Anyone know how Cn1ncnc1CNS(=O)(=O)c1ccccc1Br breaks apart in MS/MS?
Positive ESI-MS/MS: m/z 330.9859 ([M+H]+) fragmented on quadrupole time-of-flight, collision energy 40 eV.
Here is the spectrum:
strong (>30%) at m/z 96.056 [C4H6N3+] / 154.950 [C6H4Br+].
medium (5-30%) at m/z 84.055 [C3H6N3+] / 111.067 [C4H7N4+] / 182.956.
weak (<5%) at m/z 218.911 [C6H4BrO2S+].
CCS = 160.3
